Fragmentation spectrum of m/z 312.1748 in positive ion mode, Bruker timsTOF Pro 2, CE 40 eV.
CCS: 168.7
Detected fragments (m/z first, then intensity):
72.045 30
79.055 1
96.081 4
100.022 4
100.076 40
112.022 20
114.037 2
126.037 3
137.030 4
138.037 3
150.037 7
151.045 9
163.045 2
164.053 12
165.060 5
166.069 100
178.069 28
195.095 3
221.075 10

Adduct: [M+H]+
Neutral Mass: 311.1667
Precursor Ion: C15H26N3O2S+
Fragments: 221.075 C11H13N2OS+; 178.069 C10H12NS+; 166.069 C9H12NS+; 164.053 C9H10NS+; 151.045 C8H9NS+; 112.022 C5H6NS+; 100.076 C5H10NO+; 72.045 C3H6NO+
Formula: C15H25N3O2S
Rdbe: 5
Groups: alcohol, urea, piperidine, thiazole
Smiles: CCN(CC)C(=O)N1CCC(O)(Cc2nc(C)cs2)CC1
